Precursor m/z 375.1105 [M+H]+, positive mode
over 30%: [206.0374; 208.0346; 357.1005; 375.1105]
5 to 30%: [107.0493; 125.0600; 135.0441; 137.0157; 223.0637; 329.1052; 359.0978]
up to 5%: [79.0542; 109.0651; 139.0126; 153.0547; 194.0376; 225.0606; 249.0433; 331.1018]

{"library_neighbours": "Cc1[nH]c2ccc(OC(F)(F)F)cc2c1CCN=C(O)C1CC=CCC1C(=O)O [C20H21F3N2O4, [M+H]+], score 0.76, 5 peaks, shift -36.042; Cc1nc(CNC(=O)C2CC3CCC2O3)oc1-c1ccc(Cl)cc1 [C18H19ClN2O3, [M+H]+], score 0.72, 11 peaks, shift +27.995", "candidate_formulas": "C19H19ClN2O4 (-0.3 ppm), C21H10N8 (+1.0 ppm), C15H20FN2O6P (-2.9 ppm), C15H25Cl2FO5 (-8.2 ppm); 143 CHNOPSFCl formulas within 10 ppm", "formula": "C19H19ClN2O4", "precursor_ion": "C19H20ClN2O4+", "fragments": "357.1005 C19H18ClN2O3+; 223.0637 C11H12ClN2O+; 206.0374 C11H9ClNO+", "neutral_losses": "H2O (water) to 357.1005", "rdbe": "11", "groups": "carboxylic acid, amide, benzene ring, aryl chloride", "smiles": "Cc1nc(CNC(=O)C2CC3(C2)CC3C(=O)O)oc1-c1ccc(Cl)cc1", "name": "5-({[5-(4-chlorophenyl)-4-methyl-1,3-oxazol-2-yl]methyl}carbamoyl)spiro[2.3]hexane-1-carboxylic acid", "instrument": "Bruker timsTOF Pro 2", "collision_energy": "20 eV", "ccs": "188.3"}
